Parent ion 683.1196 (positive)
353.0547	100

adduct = [2M+Na]+
formula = C14H13F3N2O2S
instrument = Bruker timsTOF Pro 2
collision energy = 60 eV
ccs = 245.3
